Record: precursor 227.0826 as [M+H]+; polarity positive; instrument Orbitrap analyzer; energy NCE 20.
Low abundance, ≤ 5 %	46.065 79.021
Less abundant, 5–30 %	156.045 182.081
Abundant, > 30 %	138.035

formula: C10H11FN2O3
smiles: c1cc(F)c(C(=O)O)c(NC(=O)NCC)c1
